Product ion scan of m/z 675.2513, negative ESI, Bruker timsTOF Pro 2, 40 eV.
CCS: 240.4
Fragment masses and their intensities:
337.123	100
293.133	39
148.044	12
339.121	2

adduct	[2M-H]-
formula	C16H22N2O4S
smiles	CC1CN(S(=O)(=O)N2CCCC(C(=O)O)C2)Cc2ccccc21
name	1-[(4-methyl-1,2,3,4-tetrahydroisoquinolin-2-yl)sulfonyl]piperidine-3-carboxylic acid
